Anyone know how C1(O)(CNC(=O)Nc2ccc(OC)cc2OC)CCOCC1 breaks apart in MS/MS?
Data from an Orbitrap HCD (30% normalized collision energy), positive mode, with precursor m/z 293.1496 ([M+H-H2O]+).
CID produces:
84.0805 (4) [C5H10N+], 96.0804 (10) [C6H10N+],
97.0645 (42) [C6H9O+], 114.0911 (26) [C6H12NO+],
139.0625 (7) [C7H9NO2+], 147.0804 (4),
154.0861 (100) [C8H12NO2+], 172.9883 (4),
293.1508 (5) [C15H21N2O4+]
